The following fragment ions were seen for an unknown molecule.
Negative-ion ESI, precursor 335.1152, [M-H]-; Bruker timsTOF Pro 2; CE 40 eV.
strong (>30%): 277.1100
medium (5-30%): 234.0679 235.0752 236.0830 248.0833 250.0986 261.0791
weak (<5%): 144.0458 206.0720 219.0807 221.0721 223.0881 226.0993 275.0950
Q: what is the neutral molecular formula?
C18H16N4O3
Elucidated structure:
Cn1cc(-c2ccnc(C=Cc3cccc(OCC(=O)O)c3)n2)cn1
